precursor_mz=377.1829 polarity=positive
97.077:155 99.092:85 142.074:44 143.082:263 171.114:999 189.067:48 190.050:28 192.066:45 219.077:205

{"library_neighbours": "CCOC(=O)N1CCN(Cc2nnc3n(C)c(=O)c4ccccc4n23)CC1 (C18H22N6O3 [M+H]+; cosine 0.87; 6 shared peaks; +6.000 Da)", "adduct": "[M+H]+", "candidate_formulas": "C17H29ClN2O5 (-2.3 ppm), C17H32Cl2F2O2 (+2.3 ppm), C18H24N4O5 (+2.5 ppm), C17H25N6O2P (-5.4 ppm); 81 CHNOPSFCl formulas within 10 ppm", "formula": "C18H24N4O5", "fragments": "219.077 C11H11N2O3+, 189.067 C10H9N2O2+, 171.114 C8H15N2O2+, 143.082 C6H11N2O2+, 142.074 C6H10N2O2+, 99.092 C5H11N2+, 97.077 C5H9N2+", "rdbe": "9", "smiles": "CCOC(=O)N1CCN(Cc2nc3cc(OC)c(OC)cc3c(=O)[nH]2)CC1", "instrument": "Bruker timsTOF Pro 2", "collision_energy": "40 eV", "ccs": "190.6"}
